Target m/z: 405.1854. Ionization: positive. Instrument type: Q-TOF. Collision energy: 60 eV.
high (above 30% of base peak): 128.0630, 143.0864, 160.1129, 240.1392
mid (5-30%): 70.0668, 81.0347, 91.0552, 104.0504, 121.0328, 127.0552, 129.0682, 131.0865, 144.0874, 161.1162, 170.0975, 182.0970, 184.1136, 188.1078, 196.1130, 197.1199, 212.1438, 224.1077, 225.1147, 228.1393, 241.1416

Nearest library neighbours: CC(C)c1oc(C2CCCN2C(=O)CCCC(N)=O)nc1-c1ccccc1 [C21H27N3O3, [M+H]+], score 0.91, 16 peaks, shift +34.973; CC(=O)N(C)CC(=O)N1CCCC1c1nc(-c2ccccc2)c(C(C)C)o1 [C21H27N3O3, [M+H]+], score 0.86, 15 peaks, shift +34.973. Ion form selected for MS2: [M+H]+. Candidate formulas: C11H24ClF3N10O (+1.5 ppm), C21H28N2O4S (+2.8 ppm), C12H33N6O3PS2 (-3.0 ppm), C13H27ClF2N6O4 (+7.6 ppm), C23H29FO3S (-9.9 ppm); 127 CHNOPSFCl formulas within 10 ppm. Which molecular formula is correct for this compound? C21H28N2O4S. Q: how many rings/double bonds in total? 9. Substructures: amide; sulfone; benzene ring; pyrrolidine. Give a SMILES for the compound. CC(C)c1oc(C2CCCN2C(=O)CCCS(C)(=O)=O)nc1-c1ccccc1.
